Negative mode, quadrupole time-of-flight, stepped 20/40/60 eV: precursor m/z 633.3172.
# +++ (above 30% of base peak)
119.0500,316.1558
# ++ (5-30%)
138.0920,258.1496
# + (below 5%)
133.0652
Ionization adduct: [2M-H]-. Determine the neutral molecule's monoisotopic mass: 317.1627. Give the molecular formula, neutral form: C18H23NO4. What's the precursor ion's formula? C36H45N2O8-. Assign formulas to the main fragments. 316.1558 C18H22NO4-, 258.1496 C16H20NO2-, 138.0920 C8H12NO-, 119.0500 C8H7O-. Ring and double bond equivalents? 8. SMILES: C(C)(NC(=O)C1CCC=CCC1)c1ccc(OCC(=O)O)cc1.
